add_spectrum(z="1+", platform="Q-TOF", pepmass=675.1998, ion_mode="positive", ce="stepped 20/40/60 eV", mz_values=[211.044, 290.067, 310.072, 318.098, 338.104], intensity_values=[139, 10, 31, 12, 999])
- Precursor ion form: [2M+H]+
- State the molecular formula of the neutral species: C14H18F3NO3S
